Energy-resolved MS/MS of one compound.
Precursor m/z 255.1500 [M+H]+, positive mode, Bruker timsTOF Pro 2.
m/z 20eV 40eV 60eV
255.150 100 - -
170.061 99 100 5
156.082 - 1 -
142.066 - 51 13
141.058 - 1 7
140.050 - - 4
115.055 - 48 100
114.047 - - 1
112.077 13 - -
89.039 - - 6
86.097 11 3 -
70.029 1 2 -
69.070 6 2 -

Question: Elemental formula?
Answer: C16H18N2O
Question: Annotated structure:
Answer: C1C(CC)CN1C(=O)c1c[nH]cc1-c1ccccc1
